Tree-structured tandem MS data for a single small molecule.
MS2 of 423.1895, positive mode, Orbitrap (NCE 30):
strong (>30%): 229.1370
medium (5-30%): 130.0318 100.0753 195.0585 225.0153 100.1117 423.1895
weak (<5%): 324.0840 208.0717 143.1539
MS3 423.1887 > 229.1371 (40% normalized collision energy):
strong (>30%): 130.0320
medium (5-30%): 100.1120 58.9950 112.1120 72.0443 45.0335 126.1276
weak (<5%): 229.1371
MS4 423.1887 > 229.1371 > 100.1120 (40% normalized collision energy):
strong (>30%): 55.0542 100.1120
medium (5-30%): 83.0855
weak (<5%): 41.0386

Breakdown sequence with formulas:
C20H31N4O2S2+ -(C9H10N2OS)-> C11H21N2OS+ -(C5H7NOS)-> C6H14N+
1. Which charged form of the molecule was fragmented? [M+H]+
2. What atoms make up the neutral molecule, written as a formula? C20H30N4O2S2
3. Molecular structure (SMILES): Cc1sc2nc(CSC(C)C(=O)NCCN3CCCC(C)C3)[nH]c(=O)c2c1C
